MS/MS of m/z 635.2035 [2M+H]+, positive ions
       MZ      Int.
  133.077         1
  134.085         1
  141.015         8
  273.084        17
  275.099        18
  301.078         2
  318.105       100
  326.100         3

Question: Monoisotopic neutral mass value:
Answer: 317.0976
Question: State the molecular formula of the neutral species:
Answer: C16H13F2N3O2
Question: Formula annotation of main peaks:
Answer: 318.105 C16H14F2N3O2+; 275.099 C15H13F2N2O+; 273.084 C15H11F2N2O+
Question: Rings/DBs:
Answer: 11
Question: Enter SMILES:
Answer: NC(=O)N1CCc2cc(NC(=O)c3ccc(F)c(F)c3)ccc21
Question: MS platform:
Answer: Bruker timsTOF Pro 2
Question: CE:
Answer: 20/40/60 eV combined
Question: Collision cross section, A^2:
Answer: 242.8
